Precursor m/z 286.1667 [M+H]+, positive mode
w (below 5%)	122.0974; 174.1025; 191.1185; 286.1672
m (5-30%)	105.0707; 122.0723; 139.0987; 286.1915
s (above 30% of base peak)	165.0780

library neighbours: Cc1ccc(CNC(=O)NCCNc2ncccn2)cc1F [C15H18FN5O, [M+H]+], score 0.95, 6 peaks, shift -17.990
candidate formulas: C15H19N5O (+1.6 ppm), C15H27NS2 (+3.3 ppm), C8H24N5O4P (+9.9 ppm); 15 CHNOPSFCl formulas within 10 ppm
formula: C15H19N5O
fragments: 165.0780 C7H9N4O+, 139.0987 C6H11N4+, 122.0723 C6H8N3+, 105.0707 C8H9+
groups: urea, benzene ring, pyrimidine
smiles: Cc1ccc(CNC(=O)NCCNc2ncccn2)cc1
instrument: Bruker timsTOF Pro 2
collision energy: 20 eV
ccs: 169.8
